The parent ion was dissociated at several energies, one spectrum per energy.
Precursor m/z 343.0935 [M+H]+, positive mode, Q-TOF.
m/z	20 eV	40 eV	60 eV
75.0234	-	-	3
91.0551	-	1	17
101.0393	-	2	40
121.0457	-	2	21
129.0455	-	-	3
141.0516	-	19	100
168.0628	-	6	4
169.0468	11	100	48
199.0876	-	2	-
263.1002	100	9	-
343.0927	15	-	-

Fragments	141.0516 C8H7F2+
Formula	C15H16F2N2O3S
Smiles	CC(F)(F)c1ccc(-c2nc(C3(S(C)(=O)=O)CCC3)no2)cc1
